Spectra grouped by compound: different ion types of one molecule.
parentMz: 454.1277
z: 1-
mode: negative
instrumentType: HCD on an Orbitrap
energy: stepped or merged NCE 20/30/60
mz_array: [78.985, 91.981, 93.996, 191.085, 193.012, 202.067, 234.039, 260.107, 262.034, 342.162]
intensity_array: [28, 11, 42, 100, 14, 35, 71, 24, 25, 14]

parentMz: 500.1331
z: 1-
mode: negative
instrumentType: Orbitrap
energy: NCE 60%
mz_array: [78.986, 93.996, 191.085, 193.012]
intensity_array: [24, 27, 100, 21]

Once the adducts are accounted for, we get 455.1350 from 454.1277 as [M-H]-, 455.1349 from 500.1331 as [M+HCOO]-.
1. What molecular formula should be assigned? C20H26FN3O4S2
2. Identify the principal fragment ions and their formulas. from the [M+HCOO]- precursor, 191.085 C7H15N2O2S-; 93.996 CH4NO2S-; 78.986 CH3O2S-
3. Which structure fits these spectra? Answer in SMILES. CS(=O)(=O)NCC1CCCCN1C(=O)C1CSC2(c3ccc(F)cc3)CCC(=O)N12
